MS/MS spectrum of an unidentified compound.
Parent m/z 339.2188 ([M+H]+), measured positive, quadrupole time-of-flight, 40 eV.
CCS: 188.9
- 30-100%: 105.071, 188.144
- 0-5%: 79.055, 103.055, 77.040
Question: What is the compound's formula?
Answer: C20H26N4O
Question: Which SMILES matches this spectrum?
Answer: c1cnc(C)nc1CNC(=O)C1CCCCN1Cc1cccc(C)c1
